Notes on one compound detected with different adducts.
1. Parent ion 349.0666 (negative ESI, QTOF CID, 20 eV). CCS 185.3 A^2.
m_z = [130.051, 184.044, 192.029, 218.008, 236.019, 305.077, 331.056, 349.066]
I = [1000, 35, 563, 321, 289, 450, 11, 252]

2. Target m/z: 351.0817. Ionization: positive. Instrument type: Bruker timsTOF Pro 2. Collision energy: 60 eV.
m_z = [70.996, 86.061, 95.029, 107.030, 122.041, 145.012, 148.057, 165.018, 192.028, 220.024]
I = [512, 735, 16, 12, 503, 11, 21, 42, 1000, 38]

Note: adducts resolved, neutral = 350.0739 from 349.0666 as [M-H]-; 350.0744 from 351.0817 as [M+H]+.
{"formula": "C16H15FN2O4S", "fragments": "from the [M-H]- precursor, 305.077 C15H14FN2O2S-; 218.008 C11H5FNOS-; 192.029 C10H7FNS-; 130.051 C5H8NO3-", "smiles": "O=C(O)C1COCCN1C(=O)Cc1csc(-c2cccc(F)c2)n1", "name": "4-{2-[2-(3-fluorophenyl)-1,3-thiazol-4-yl]acetyl}morpholine-3-carboxylic acid"}
